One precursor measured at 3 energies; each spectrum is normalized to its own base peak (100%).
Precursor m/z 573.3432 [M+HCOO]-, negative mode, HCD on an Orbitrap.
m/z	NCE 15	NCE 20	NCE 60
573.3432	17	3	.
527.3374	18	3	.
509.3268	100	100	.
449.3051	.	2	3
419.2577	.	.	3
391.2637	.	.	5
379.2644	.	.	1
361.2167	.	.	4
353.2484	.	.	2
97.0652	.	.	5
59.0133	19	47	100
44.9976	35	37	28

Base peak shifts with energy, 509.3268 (C32H45O5-) first, then 59.0133 (C2H3O2-) at the top of the ramp.
List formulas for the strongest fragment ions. 527.3374 C32H47O6-, 509.3268 C32H45O5-, 59.0133 C2H3O2-, 44.9976 CHO2-. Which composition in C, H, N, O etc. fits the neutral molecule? C32H48O6. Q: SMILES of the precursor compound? CC(=O)OC(CC(C)C1=C2CC(O)C3C4(C)CCC(=O)C(C)(C)C4CCC3(C)C2(C)CC1=O)C1OC1(C)C. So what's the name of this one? Alisol C monoacetate. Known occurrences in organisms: Alisma plantago-aquatica.
